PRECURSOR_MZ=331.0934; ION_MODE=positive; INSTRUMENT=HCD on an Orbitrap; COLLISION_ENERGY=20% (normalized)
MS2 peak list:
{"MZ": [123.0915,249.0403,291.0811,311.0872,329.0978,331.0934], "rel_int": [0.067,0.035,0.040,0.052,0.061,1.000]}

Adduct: [M+H]+
Candidate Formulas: C17H18N2OS2 (+0.2 ppm), C14H14ClF3N4 (+0.7 ppm), C9H20ClFN6S2 (-0.7 ppm), C15H20FO3PS (+1.9 ppm); 41 CHNOPSFCl formulas within 5 ppm
Formula: C14H14ClF3N4
Fragments: 311.0872 C14H14ClF2N4+, 291.0811 C14H13ClFN4+, 123.0915 C7H11N2+
Neutral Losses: FH (hydrogen fluoride) to 311.0872
Rdbe: 8
Smiles: Cc1nccn1CC1CN(c2ncc(C(F)(F)F)cc2Cl)C1
